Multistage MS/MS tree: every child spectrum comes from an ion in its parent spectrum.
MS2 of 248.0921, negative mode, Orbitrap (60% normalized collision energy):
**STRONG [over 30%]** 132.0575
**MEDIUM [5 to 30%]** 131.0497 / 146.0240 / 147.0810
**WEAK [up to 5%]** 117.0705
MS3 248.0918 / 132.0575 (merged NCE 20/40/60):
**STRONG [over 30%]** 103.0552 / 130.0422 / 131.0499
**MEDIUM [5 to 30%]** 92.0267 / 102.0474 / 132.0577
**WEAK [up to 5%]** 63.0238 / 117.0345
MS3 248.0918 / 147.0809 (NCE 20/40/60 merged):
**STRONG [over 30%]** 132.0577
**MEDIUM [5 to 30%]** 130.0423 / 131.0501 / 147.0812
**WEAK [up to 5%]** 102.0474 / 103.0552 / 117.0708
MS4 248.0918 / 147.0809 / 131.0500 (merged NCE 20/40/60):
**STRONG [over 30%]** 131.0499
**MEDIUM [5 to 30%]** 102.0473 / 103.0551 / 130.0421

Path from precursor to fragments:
C13H14NO4-, minus C4H6NO3 gives C9H8O-
C13H14NO4-, minus C3H3NO3 gives C10H11O-, minus CH4 gives C9H7O-
{"adduct": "[M-H]-", "formula": "C13H15NO4", "smiles": "COc1cccc(C2C(C(=O)O)CC(=O)N2C)c1"}
